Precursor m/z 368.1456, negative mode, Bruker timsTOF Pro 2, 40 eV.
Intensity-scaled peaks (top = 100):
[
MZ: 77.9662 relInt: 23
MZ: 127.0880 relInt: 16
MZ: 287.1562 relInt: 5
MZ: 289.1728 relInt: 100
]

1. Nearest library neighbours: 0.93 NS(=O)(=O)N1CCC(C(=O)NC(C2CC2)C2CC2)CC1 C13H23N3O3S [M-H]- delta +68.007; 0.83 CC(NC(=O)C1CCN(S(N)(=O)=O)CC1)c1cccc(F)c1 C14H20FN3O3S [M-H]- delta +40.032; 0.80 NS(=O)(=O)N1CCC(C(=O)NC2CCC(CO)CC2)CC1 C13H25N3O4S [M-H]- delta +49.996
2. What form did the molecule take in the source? [M-H]-
3. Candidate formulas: C17H24FN3O3S (+1.7 ppm), C12H25ClFN7OS (+4.0 ppm), C12H24F5N3O2S (+5.2 ppm), C14H25F6NOS (-8.7 ppm), C21H24NO3P (+9.5 ppm); 75 CHNOPSFCl formulas within 10 ppm
4. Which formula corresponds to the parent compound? C17H24FN3O3S
5. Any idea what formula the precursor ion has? C17H23FN3O3S-
6. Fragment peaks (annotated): 289.1728 C17H22FN2O-, 287.1562 C17H20FN2O-, 127.0880 C6H11N2O-, 77.9662 NO2S-
7. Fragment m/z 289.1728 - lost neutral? HNO2S
8. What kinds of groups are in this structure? amide, sulfonamide, benzene ring, piperidine, aryl fluoride
9. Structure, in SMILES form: NS(=O)(=O)N1CCC(C(=O)NC2CCC(c3ccc(F)cc3)C2)CC1
10. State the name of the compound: N-[3-(4-fluorophenyl)cyclopentyl]-1-sulfamoylpiperidine-4-carboxamide
